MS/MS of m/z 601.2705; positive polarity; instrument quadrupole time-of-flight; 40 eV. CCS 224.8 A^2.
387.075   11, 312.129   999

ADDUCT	[2M+Na]+
NEUTRAL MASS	289.1402
FORMULA	C13H18F3N3O
FRAGMENTS	312.129 C13H18F3N3NaO+
